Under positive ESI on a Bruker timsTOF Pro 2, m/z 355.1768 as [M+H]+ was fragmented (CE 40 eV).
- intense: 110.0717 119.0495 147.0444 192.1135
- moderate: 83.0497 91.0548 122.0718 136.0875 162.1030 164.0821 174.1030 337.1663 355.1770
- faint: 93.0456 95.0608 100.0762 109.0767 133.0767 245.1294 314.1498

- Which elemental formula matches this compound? C19H22N4O3
- Which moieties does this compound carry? amide, aniline nitrogen, benzene ring, pyrimidine
- Putative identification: N-[(3S,4S)-3-[(2-methylpyrimidin-4-yl)amino]oxan-4-yl]-1,3-dihydro-2-benzofuran-5-carboxamide
- SMILES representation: Cc1nccc(NC2COCCC2NC(=O)c2ccc3c(c2)COC3)n1
